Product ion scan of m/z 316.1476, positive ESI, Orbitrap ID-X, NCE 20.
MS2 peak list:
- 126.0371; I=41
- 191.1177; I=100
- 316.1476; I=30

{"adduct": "[M+H]+", "formula": "C17H21N3OS", "fragments": "191.1177 C11H15N2O+; 126.0371 C6H8NS+", "smiles": "Cc1nc(C)c(CN2CC3CC(C2)c2cccc(=O)n2C3)s1"}
